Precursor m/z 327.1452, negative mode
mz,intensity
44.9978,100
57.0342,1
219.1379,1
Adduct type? [M+HCOO]-
Deduce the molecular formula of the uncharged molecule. C15H22O5
Molecular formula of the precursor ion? C16H23O7-
Major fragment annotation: 44.9978 CHO2-
Compound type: Terpene lactones
NP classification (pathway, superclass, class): Terpenoids > Sesquiterpenoids
Inferred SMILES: C1C2C(CC1(C)CO)C(O)C1=C(CC2(C)O)C(=O)OC1
Common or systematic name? Lactarorufin B
MS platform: Orbitrap ID-X
Which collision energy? NCE 60%
